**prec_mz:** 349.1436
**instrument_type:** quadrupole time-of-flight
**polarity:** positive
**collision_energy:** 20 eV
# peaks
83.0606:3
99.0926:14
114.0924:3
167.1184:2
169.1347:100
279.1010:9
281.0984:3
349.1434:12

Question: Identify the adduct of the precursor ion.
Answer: [M+H]+
Question: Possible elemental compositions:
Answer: C17H21ClN4O2 (+2.9 ppm), C13H26ClFO7 (+3.5 ppm), C10H23F3N6S2 (-4.2 ppm), C14H25Cl2F3N2 (+4.7 ppm); 82 CHNOPSFCl formulas within 10 ppm
Question: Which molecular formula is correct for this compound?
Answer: C17H21ClN4O2
Question: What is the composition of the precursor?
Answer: C17H22ClN4O2+
Question: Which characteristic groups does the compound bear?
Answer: amide, tertiary amine, benzene ring, piperazine, aryl chloride
Question: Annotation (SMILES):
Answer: CC(C)C(=O)N1CCN(Cc2noc(-c3ccc(Cl)cc3)n2)CC1
